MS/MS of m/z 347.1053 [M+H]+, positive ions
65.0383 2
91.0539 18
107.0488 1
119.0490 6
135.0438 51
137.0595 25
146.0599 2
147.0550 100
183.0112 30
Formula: C17H18N2O4S
Name: 4-{[1-(2,3-dihydro-1-benzofuran-5-sulfonyl)azetidin-3-yl]oxy}-2-methylpyridine
Smiles: Cc1cc(OC2CN(S(=O)(=O)c3ccc4c(c3)CCO4)C2)ccn1
Instrument: Orbitrap ID-X
Collision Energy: 60% (normalized)
